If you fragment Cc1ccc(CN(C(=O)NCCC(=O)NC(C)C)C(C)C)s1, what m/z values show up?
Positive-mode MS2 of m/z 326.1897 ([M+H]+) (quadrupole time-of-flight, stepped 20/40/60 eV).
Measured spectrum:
- [77.0395]=4
- [78.0472]=3
- [111.0273]=100
- [114.0922]=2
- [131.1188]=23
- [157.0981]=14
- [216.1715]=7
- [241.1377]=2
CCS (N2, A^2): 181.3
